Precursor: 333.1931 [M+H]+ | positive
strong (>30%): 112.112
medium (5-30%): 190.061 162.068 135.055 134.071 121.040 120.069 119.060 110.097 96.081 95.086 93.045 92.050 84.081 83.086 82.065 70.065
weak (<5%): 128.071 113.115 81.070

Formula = C17H24N4O3
Precursor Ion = C17H25N4O3+
Fragments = 135.055 C7H7N2O+, 112.112 C7H14N+, 93.045 C5H5N2+, 84.081 C5H10N+, 83.086 C6H11+
Smiles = COCC1(C)CCN(C(=O)Nc2cn(C)nc2-c2ccco2)CC1
Instrument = Bruker timsTOF Pro 2
Collision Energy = 60 eV
Ccs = 179.7
